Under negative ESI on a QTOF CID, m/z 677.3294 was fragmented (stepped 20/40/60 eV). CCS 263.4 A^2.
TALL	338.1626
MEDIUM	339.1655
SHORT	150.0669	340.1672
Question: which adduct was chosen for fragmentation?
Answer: [2M-H]-
Question: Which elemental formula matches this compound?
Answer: C18H21N5O2
Question: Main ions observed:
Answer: 338.1626 C18H20N5O2-
Question: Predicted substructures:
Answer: amide, benzene ring, indole, piperidine
Question: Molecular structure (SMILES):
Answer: CCn1c(C(=O)N2CCC(c3nc(=O)[nH][nH]3)CC2)cc2ccccc21
Question: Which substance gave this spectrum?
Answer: 5-[1-(1-ethyl-1H-indole-2-carbonyl)piperidin-4-yl]-2,3-dihydro-1H-1,2,4-triazol-3-one
